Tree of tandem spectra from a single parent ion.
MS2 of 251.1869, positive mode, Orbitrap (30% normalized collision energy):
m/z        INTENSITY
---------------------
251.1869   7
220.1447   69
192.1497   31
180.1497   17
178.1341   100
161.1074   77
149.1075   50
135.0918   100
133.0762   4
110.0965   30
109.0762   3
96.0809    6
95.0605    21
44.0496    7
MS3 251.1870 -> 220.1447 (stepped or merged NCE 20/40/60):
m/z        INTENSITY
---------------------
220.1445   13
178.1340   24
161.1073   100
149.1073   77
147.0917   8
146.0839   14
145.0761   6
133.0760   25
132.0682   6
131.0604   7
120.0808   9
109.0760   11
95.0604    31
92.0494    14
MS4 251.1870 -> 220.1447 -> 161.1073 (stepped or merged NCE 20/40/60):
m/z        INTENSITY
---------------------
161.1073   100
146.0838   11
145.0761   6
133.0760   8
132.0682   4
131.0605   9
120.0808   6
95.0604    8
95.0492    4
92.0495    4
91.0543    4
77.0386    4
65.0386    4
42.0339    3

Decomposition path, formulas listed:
C13H23N4O+ -(CH5N)-> C12H18N3O+ -(C2H5NO)-> C10H13N2+
adduct	[M+H]+
formula	C13H22N4O
smiles	CC(=O)NCC1CCCN(C)C1c1cnn(C)c1
